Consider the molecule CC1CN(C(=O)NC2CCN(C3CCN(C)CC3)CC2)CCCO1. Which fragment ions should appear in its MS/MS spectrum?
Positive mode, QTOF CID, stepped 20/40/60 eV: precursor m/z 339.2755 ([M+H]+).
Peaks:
strong (>30%): 98.097 224.176 339.276
medium (5-30%): 70.066
weak (<5%): 96.081
